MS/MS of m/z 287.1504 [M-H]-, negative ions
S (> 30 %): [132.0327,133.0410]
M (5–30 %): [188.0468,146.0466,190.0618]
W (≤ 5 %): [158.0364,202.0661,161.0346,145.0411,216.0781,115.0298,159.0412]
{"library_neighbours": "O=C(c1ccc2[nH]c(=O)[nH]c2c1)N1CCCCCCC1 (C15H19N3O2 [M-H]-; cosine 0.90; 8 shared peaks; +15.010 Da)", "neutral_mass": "288.1586", "formula": "C15H20N4O2", "smiles": "CN1CCC(N(C)C(=O)c2ccc3[nH]c(=O)[nH]c3c2)CC1", "name": "N-methyl-N-(1-methylpiperidin-4-yl)-2-oxo-2,3-dihydro-1H-1,3-benzodiazole-5-carboxamide", "instrument": "Bruker timsTOF Pro 2", "collision_energy": "60 eV", "ccs": "177.3"}
